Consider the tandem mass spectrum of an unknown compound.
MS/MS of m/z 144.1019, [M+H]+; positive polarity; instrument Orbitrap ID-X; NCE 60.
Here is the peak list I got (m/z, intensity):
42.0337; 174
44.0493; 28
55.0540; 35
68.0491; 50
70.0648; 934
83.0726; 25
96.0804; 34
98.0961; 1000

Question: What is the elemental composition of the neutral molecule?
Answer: C7H13NO2
Question: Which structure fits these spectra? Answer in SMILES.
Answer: CN1CCCCC1C(=O)O
Question: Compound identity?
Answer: 1-Methylpiperidine-2-carboxylic acid
